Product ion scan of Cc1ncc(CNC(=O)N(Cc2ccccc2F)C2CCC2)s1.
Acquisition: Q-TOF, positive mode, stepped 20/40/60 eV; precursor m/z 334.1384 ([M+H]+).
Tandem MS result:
-----
    100.0217[3] (C4H6NS+)
    109.0453[24] (C7H6F+)
    112.0220[7] (C5H6NS+)
    113.0298[22] (C5H7NS+)
    155.0279[100] (C6H7N2OS+)
    157.0242[5]
    180.1187[13] (C11H15FN+)
    334.1388[44] (C17H21FN3OS+)
-----
CCS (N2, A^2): 180.9
